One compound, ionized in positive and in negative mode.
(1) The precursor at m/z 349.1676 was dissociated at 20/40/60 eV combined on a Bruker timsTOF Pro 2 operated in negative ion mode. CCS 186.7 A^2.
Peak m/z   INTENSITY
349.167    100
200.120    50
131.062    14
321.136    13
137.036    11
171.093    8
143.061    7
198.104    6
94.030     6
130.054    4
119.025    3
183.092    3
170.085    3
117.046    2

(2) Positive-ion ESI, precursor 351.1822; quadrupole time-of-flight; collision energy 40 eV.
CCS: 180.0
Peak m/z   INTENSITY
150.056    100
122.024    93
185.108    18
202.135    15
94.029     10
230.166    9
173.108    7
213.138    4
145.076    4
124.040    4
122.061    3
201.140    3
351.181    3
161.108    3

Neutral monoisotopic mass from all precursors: 350.1749 from 349.1676 as [M-H]-; 350.1749 from 351.1822 as [M+H]+.
{"formula": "C20H22N4O2", "fragments": "from the [M+H]+ precursor, 202.135 C12H16N3+; 185.108 C12H13N2+; 150.056 C8H8NO2+; 122.024 C6H4NO2+; 94.029 C5H4NO+", "smiles": "C1CCC(c2nc3ccccc3[nH]2)CN1C(=O)c1cccnc1OCC", "name": "2-[1-(2-ethoxypyridine-3-carbonyl)piperidin-3-yl]-1H-1,3-benzodiazole"}
